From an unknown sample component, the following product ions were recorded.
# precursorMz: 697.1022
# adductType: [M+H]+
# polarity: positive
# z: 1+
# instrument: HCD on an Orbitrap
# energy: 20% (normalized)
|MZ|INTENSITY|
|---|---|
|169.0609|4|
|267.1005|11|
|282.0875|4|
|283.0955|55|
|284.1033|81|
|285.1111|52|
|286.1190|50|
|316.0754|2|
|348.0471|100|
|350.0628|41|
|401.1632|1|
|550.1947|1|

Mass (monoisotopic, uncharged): 696.0953
Which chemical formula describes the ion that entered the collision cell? C30H29N6O6S4+
Fragment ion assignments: 350.0628 C15H16N3O3S2+; 348.0471 C15H14N3O3S2+; 169.0609 C7H9N2O3+
Annotation, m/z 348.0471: C15H14N3O3S2+
Candidate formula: C30H28N6O6S4
Rings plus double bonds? 20
What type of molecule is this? Organoheterocyclic compounds > Indoles and derivatives
Name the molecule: Chaetocin
Candidate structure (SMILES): CN1C(=O)C23CC4(C56CC78SSC(CO)(C(=O)N7C5Nc5ccccc56)N(C)C8=O)c5ccccc5NC4N2C(=O)C1(CO)SS3
Where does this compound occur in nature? Chaetomium virescens, Chaetomium minutum
